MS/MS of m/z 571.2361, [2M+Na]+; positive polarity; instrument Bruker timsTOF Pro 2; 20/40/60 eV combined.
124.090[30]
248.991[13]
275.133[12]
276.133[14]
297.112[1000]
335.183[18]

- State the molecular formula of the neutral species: C14H15FN4O
- Which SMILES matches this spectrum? CC1C(=O)N(C)CCN1c1ncnc2c(F)cccc12
